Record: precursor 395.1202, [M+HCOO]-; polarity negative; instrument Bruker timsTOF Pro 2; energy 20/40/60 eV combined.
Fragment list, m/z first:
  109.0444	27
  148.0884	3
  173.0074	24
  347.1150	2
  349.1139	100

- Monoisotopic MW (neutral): 350.1213
- Precursor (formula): C17H20FN4O4S-
- Product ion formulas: 349.1139 C16H18FN4O2S-, 173.0074 C7H6FO2S-
- Which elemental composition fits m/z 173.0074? C7H6FO2S-
- Observed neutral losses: CH2O2 (formic acid from the adduct) to 349.1139
- Empirical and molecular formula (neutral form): C16H19FN4O2S
- Double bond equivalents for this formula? 9
- What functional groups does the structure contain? sulfonamide; benzene ring; piperidine; aryl fluoride
- Identify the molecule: N-[1-(2-fluoro-6-methylbenzenesulfonyl)piperidin-4-yl]pyridazin-3-amine
- SMILES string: Cc1cccc(F)c1S(=O)(=O)N1CCC(Nc2cccnn2)CC1
